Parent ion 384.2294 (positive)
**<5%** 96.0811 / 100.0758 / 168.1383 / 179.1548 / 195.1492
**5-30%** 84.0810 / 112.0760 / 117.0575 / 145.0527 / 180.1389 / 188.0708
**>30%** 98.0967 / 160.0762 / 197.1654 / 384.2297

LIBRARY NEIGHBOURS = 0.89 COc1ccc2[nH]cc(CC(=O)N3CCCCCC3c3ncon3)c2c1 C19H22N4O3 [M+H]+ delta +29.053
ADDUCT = [M+H]+
CANDIDATE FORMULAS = C19H36ClF2NS (-1.0 ppm), C22H29N3O3 (+3.2 ppm), C12H33N9OS2 (-7.4 ppm), C14H28F3N7O2 (-9.2 ppm), C17H38NO4PS (-9.9 ppm); 46 CHNOPSFCl formulas within 10 ppm
FORMULA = C22H29N3O3
DIAGNOSTIC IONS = 84.0810 = tetrahydropyridinium (piperidine type)
SMILES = COc1ccc2[nH]cc(CC(=O)N3CCC(CN4CCCCC4=O)CC3)c2c1
INSTRUMENT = Bruker timsTOF Pro 2
COLLISION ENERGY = 20/40/60 eV combined
CCS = 191.9
